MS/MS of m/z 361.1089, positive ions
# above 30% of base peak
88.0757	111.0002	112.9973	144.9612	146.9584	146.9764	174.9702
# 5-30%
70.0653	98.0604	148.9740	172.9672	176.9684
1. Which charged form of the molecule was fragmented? [M+H]+
2. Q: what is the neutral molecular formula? C16H22Cl2N2O3
3. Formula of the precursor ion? C16H23Cl2N2O3+
4. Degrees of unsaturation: 6
5. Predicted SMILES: CC(C)(CNC(=O)COc1cc(Cl)ccc1Cl)N1CCOCC1
6. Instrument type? Bruker timsTOF Pro 2
7. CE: 60 eV
8. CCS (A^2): 184.0
